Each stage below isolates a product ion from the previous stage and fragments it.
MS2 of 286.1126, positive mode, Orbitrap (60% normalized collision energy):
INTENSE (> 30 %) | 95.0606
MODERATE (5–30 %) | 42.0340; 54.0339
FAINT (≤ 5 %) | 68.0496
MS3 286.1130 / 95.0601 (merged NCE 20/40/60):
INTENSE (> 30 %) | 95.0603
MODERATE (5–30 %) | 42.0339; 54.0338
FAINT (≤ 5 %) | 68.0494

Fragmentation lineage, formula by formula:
C14H16N5S+, minus C9H9N3S gives C5H7N2+
{"adduct": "[M+H-H2O]+", "formula": "C14H17N5OS", "smiles": "Cn1cc(Cn2cc(CC(C)(O)c3cccs3)nn2)cn1"}
